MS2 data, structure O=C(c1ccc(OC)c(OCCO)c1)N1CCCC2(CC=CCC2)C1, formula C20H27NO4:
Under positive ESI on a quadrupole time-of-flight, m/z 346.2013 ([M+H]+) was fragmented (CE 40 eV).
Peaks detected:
79.055 : 4 (C6H7+) / 86.060 : 2 (C4H8NO+) / 91.055 : 3 (C7H7+) / 93.071 : 6 (C7H9+) / 107.086 : 4 (C8H11+) / 123.045 : 6 (C7H7O2+) / 136.076 : 2 (C8H10NO+) / 150.129 : 7 (C10H16N+) / 151.040 : 36 (C8H7O3+) / 178.123 : 8 (C11H16NO+) / 195.066 : 100 (C10H11O4+) / 346.200 : 6 (C20H28NO4+)
CCS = 182.6
